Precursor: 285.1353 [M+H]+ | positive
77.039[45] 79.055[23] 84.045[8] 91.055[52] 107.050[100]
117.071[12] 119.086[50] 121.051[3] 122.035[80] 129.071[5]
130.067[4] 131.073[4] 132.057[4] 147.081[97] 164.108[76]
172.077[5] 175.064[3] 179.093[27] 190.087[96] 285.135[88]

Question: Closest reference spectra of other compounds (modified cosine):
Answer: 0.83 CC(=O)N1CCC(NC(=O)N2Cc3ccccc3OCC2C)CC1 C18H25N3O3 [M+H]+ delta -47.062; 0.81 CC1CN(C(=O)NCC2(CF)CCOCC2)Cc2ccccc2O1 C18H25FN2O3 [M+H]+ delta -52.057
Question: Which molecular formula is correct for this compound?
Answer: C15H16N4O2
Question: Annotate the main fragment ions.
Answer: 190.087 C11H12NO2+, 147.081 C10H11O+, 107.050 C7H7O+
Question: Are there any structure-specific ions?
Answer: 91.055 = benzyl/tropylium, 77.039 = phenyl
Question: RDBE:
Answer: 10
Question: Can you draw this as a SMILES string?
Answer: c1cccc2c1OCC(C)N(C(=O)Nc1cccnn1)C2
Question: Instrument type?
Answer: Bruker timsTOF Pro 2
Question: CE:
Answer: 20/40/60 eV combined
Question: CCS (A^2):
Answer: 162.4
